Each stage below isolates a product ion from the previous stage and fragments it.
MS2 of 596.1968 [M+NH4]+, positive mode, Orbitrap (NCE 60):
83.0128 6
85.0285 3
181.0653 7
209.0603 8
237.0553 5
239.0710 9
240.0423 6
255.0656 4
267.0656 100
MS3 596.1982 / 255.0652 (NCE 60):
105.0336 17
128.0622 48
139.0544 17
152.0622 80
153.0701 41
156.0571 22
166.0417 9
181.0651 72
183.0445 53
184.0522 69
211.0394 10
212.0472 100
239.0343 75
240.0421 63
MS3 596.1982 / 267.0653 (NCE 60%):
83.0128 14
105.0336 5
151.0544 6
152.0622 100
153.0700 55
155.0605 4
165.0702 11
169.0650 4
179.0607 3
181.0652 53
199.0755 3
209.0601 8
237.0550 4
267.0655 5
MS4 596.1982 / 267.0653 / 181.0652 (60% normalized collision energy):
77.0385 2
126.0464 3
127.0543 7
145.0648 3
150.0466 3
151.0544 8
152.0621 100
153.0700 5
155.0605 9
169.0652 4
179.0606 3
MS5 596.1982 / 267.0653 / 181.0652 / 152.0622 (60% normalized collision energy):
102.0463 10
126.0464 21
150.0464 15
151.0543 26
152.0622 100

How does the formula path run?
C27H34NO14+, minus C12H23NO10 gives C15H11O4+
C27H34NO14+, minus C11H23NO10 gives C16H11O4+
Q: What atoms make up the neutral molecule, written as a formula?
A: C27H30O14
Q: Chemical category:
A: Benzenoids > Anthracenes > Anthraquinones
Q: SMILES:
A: COc1c(CO)c(OC2OC(COC3OCC(O)C(O)C3O)C(O)C(O)C2O)cc2c1C(=O)c1ccccc1C2=O
Q: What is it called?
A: damnacanthol-3-O-beta-primeveroside
Q: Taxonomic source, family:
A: Rubiaceae
